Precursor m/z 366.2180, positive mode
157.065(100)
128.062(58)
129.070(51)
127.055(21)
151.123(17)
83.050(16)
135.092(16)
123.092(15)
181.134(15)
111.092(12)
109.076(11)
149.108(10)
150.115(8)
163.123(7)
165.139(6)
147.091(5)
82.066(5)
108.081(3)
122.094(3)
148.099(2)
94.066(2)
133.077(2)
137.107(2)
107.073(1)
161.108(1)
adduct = [M+H]+
formula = C22H27N3O2
fragments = 157.065 C11H9O+; 151.123 C9H15N2+; 135.092 C8H11N2+; 129.070 C10H9+; 128.062 C10H8+; 127.055 C10H7+; 123.092 C7H11N2+; 83.050 C5H7O+
groups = amide, benzene ring, pyrazole
smiles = Cc1nn(C)c(C)c1C1OCCC1CNC(=O)c1ccc2c(c1)CCC=C2
instrument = Bruker timsTOF Pro 2
collision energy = 60 eV
ccs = 188.6
